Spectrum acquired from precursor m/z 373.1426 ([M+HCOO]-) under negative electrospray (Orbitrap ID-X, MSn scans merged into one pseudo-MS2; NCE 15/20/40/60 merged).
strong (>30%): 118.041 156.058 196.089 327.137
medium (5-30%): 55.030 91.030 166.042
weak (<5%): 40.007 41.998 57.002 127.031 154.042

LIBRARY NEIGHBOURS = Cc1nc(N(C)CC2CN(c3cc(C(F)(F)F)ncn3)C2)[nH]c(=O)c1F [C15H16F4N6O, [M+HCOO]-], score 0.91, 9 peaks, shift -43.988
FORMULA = C16H17FN6O
FRAGMENTS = 327.137 C16H16FN6O-, 196.089 C9H11FN3O-, 166.042 C7H5FN3O-, 156.058 C6H7FN3O-, 118.041 C6H4N3-
NEUTRAL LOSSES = CH2O2 (formic acid from the adduct) to 327.137
DIAGNOSTIC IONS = 41.998 = cyanate
SMILES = Cc1nc(N(C)CC2CN(c3ccc(C#N)cn3)C2)[nH]c(=O)c1F
